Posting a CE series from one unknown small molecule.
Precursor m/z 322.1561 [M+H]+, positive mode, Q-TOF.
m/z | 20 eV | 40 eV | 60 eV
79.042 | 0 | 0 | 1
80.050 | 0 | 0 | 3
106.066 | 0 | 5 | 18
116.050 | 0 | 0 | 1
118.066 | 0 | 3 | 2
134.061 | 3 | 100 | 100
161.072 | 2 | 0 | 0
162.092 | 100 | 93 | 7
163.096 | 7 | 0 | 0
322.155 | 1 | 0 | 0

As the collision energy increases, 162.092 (C10H12NO+) gives way to 134.061 (C8H8NO+) as the dominant ion.
Which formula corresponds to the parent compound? C19H19N3O2
Proposed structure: O=C(NC1CCCOC1c1ccncc1)c1ccc2cc[nH]c2c1
